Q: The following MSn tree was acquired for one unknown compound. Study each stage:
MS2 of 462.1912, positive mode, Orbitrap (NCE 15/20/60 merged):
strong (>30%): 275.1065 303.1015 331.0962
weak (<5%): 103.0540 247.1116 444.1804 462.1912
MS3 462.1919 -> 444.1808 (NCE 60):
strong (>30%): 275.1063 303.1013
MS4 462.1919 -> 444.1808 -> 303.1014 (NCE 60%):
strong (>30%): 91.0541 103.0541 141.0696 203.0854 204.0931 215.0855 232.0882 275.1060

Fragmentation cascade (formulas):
C27H28NO6+ -(H2O)-> C27H26NO5+ -(C7H11NO2)-> C20H15O3+
ADDUCT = [M+H]+
FORMULA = C27H27NO6
SMILES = Cc1oc2cc3oc(=O)c(CC(=O)NC(CC(C)C)C(=O)O)c(C)c3cc2c1-c1ccccc1
NAME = EiM07-29288
